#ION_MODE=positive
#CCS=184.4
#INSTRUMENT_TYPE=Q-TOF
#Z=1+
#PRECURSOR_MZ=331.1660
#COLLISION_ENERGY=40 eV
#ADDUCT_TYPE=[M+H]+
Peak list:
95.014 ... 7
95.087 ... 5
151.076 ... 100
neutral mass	330.1580
candidate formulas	C11H22N8O2S (+0.2 ppm), C18H22N2O4 (+2.3 ppm), C18H23ClN4 (-7.3 ppm), C11H27FN4O2S2 (+8.4 ppm), C15H23F5O2 (-9.4 ppm); 48 CHNOPSFCl formulas within 10 ppm
formula	C18H22N2O4
precursor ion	C18H23N2O4+
fragments	151.076 C9H11O2+, 95.087 C7H11+, 95.014 C5H3O2+
rdbe	9
smiles	CCc1cc(C(=O)N2CCN(C(=O)c3ccco3)CC2)oc1CC
